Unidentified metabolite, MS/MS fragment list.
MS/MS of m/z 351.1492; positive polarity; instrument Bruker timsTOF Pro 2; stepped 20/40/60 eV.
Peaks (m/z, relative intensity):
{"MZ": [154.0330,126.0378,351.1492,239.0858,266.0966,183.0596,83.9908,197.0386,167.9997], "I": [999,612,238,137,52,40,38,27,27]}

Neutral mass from [M+H]+: 351.1492 - 1.0073 = 350.1419 Da.
With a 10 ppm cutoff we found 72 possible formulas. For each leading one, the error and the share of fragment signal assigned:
C16H22N4O3S +1.9 ppm, 100%
C15H24ClFN2O4 +3.0 ppm, 100%
C11H23ClN8OS +4.3 ppm, 100%
C10H23N8O2PS +4.8 ppm, 100%
C13H20F2N4O5 +5.0 ppm, 100%
Fragment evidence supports C16H22N4O3S and C13H20F2N4O5 equally; accepted formula C16H22N4O3S at +1.9 ppm with RDBE 8.
Main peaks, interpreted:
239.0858 C11H15N2O2S+, loss of C5H8N2O
183.0596 C8H11N2OS+, loss of C8H12N2O2
154.0330 C7H8NOS+, loss of C9H15N3O2
126.0378 C6H8NS+, loss of C10H15N3O3
83.9908 C3H2NS+, loss of C13H21N3O3
Fragment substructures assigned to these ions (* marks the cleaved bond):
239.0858 *C1COCCN1C(=O)c1cnc(CCC)s1
183.0596 *CN(*)C(=O)c1cnc(CCC)s1
154.0330 *C(=O)c1cnc(CCC)s1
126.0378 *c1cnc(CCC)s1
Identification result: 3-[5-(propan-2-yl)-1,3,4-oxadiazol-2-yl]-4-(2-propyl-1,3-thiazole-5-carbonyl)morpholine (C16H22N4O3S) with SMILES c1(CCC)ncc(C(=O)N2CCOCC2c2nnc(C(C)C)o2)s1.
